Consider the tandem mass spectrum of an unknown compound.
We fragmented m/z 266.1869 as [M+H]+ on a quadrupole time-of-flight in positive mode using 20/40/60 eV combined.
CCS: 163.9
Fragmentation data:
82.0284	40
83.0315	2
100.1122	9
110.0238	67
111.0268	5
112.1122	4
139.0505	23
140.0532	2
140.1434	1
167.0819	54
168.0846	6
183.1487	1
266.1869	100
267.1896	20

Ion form [M+H]+; neutral M computed as 266.1869 - 1.0073 = 265.1796.
10 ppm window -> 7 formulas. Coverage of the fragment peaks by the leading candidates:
C7H23N9S -0.3 ppm, 6%
C14H23N3O2 +2.2 ppm, 68%
C9H24ClN7 +5.5 ppm, 6%
Evidence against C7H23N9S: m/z 110.0238 is matched only by C5H4NO2+ from C14H23N3O2.
C14H23N3O2 explains the most fragment signal, so it is taken as the formula (+2.2 ppm, 5 rings plus double bonds).
Peak-by-peak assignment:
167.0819 C8H11N2O2+, loss of C6H13N
139.0505 C6H7N2O2+, loss of C8H17N
112.1122 C7H14N+, loss of C7H10N2O2
110.0238 C5H4NO2+, loss of C9H20N2
100.1122 C6H14N+, loss of C8H10N2O2
82.0284 C4H4NO+, loss of C10H20N2O
Interpreted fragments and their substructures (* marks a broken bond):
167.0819 *CCCNC(=O)c1cc(C)no1
139.0505 *CNC(=O)c1cc(C)no1
112.1122 *CN1CCC(C)CC1
110.0238 *C(=O)c1cc(C)no1
Compound: Cc1cc(C(=O)NCCCN2CCC(C)CC2)on1; Formula: C14H23N3O2
